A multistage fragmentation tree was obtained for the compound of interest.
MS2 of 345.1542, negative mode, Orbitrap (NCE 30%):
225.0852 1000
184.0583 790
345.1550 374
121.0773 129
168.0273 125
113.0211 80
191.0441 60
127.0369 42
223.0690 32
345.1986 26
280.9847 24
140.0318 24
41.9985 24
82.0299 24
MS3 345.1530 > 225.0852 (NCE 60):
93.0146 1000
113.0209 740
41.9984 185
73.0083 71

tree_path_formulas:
C18H19F2N4O- -(C7H8N2)-> C11H11F2N2O-
1. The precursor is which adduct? [M-H]-
2. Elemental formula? C18H20F2N4O
3. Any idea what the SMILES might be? c1c(F)cc(F)cc1CNC(=O)CN1CCn2nc(C3CC3)cc2C1
